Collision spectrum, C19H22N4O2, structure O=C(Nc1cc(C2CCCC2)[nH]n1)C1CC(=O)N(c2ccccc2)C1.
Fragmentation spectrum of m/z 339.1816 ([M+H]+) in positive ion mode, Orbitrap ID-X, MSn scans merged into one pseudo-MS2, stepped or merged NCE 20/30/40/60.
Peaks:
51.023	7	C4H3+
55.018	2	C3H3O+
77.039	3	C6H5+
79.054	3	C6H7+
84.056	4	C3H6N3+
95.049	9
106.065	25	C7H8N+
120.056	4	C6H6N3+
138.066	4	C6H8N3O+
152.118	9	C8H14N3+
162.103	4	C9H12N3+
166.061	8	C7H8N3O2+
188.118	55	C11H14N3+
206.129	28	C11H16N3O+
234.124	100	C12H16N3O2+
339.182	3	C19H23N4O2+
